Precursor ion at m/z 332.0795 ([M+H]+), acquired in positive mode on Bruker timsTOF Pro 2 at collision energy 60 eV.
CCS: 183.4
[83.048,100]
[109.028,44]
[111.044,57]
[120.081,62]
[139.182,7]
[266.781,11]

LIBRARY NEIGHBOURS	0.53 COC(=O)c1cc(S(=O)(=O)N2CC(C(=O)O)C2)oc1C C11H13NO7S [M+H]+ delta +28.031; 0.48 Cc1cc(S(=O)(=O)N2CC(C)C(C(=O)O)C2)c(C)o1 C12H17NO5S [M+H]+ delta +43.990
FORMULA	C13H17NO7S
RDBE	6
GROUPS	carboxylic acid, ester, methoxy, sulfonamide, piperidine, furan
SMILES	C1CCN(S(=O)(=O)c2cc(C(=O)OC)c(C)o2)C(C(=O)O)C1
NAME	(2R)-1-{[4-(methoxycarbonyl)-5-methylfuran-2-yl]sulfonyl}piperidine-2-carboxylic acid
